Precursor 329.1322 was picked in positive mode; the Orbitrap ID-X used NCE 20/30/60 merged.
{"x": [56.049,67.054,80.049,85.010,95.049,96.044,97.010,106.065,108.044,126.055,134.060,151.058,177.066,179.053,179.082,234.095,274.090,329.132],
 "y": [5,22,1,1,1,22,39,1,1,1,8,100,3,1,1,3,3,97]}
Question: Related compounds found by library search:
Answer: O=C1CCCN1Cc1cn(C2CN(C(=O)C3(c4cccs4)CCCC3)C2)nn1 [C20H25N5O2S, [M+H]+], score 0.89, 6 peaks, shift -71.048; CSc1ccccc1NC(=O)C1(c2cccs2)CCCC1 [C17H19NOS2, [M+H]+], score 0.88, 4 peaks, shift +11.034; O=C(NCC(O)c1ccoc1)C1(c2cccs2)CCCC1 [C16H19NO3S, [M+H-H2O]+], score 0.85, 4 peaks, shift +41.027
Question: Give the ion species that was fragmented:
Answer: [M+H]+
Question: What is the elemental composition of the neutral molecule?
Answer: C18H20N2O2S
Question: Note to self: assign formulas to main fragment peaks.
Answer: 151.058 C9H11S+, 97.010 C5H5S+, 96.044 C5H6NO+
Question: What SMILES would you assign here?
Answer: O=C(N1CC(Oc2cccnc2)C1)C1(c2cccs2)CCCC1
